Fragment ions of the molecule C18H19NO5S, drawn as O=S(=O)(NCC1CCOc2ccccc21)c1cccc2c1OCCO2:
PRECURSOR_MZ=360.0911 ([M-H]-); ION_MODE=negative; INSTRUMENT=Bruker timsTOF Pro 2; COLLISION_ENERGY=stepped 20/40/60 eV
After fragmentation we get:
```
77.966|2
94.030|3
122.025|11
133.066|16
135.045|10
145.066|6
169.992|3
188.002|9
196.008|3
199.007|4
214.018|75
360.092|100
```
